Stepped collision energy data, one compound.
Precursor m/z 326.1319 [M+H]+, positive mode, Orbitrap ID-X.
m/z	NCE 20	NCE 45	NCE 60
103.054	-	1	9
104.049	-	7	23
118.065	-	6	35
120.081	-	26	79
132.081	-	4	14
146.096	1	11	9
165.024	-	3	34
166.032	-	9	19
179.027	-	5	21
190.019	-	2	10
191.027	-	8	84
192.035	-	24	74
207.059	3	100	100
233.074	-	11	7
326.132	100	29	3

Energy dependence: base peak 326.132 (C18H20N3OS+) at low CE -> 207.059 (C10H11N2OS+) at high CE.
1. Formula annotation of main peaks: 233.074 C12H13N2OS+; 207.059 C10H11N2OS+; 192.035 C9H8N2OS+; 191.027 C9H7N2OS+; 179.027 C8H7N2OS+; 166.032 C8H8NOS+; 165.024 C8H7NOS+; 146.096 C10H12N+
2. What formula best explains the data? C18H19N3OS
3. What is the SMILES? COc1cccc2sc(N3CCN(c4ccccc4)CC3)nc12
